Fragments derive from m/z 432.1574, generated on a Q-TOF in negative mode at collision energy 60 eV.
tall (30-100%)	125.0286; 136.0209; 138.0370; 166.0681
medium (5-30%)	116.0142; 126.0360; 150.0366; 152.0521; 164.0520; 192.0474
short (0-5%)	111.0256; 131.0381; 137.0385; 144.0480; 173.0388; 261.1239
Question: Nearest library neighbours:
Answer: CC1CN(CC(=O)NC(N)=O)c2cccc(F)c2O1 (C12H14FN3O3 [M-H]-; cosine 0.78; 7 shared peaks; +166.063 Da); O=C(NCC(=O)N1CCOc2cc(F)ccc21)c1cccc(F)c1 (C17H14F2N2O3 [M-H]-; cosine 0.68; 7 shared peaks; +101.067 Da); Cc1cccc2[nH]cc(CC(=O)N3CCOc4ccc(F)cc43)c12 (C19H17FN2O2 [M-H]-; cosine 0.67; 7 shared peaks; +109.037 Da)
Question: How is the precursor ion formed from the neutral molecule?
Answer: [M+HCOO]-
Question: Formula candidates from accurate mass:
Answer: C20H22FN3O4 (-0.6 ppm), C15H22F5N3O3 (+2.7 ppm), C10H26ClN9O3S (+6.2 ppm); 97 CHNOPSFCl formulas within 10 ppm
Question: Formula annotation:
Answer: C20H22FN3O4
Question: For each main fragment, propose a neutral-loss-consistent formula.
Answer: 138.0370 C7H5FNO-; 136.0209 C7H3FNO-; 125.0286 C6H4FNO-
Question: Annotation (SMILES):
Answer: O=C(CN1CCOc2cc(F)ccc21)NC1CCN(C(=O)c2ccco2)CC1
Question: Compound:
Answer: 2-(7-fluoro-3,4-dihydro-2H-1,4-benzoxazin-4-yl)-N-[1-(furan-2-carbonyl)piperidin-4-yl]acetamide
